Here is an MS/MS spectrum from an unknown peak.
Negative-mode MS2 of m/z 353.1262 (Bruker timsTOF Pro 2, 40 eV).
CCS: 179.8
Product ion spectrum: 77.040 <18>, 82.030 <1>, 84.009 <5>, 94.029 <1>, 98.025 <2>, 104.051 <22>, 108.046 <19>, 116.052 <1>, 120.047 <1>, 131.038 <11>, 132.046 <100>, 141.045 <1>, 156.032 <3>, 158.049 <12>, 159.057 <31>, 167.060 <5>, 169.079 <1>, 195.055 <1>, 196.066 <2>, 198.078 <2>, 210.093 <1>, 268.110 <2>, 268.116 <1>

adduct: [M-H]-
neutral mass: 354.1328
precursor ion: C18H17N4O4-
fragments: 159.057 C9H7N2O-; 158.049 C9H6N2O-; 77.040 C6H5-
formula: C18H18N4O4
smiles: Cc1nocc1C(=O)NC1COCC1Oc1cnn(-c2ccccc2)c1
name: 3-methyl-N-[(3S,4S)-4-[(1-phenyl-1H-pyrazol-4-yl)oxy]oxolan-3-yl]-1,2-oxazole-4-carboxamide
